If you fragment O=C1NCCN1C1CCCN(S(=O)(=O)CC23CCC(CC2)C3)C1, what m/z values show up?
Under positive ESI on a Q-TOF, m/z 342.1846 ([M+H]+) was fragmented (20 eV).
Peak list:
strong (>30%): 278.223 342.185 [C16H28N3O3S+]
medium (5-30%): 109.102 [C8H13+] 198.070 [C8H12N3OS+]
weak (<5%): 168.114 [C8H14N3O+] 170.130 [C8H16N3O+] 192.176 216.081 256.137 [C13H22NO2S+]
Collision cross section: 180.1
